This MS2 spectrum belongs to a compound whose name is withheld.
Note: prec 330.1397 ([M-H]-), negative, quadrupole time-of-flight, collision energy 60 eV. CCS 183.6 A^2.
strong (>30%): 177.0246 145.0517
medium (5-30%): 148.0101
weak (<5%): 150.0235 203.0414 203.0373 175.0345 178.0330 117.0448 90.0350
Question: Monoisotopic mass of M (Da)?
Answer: 331.1467
Question: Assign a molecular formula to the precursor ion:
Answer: C16H20N5OS-
Question: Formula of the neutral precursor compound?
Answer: C16H21N5OS
Question: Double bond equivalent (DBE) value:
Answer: 9
Question: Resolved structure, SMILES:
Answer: c1ccnc(-c2nc(SC(C)C(=O)N3CCC(C)CC3)n[nH]2)c1
Question: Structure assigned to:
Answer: 1-(4-methylpiperidin-1-yl)-2-{[5-(pyridin-2-yl)-1H-1,2,4-triazol-3-yl]sulfanyl}propan-1-one
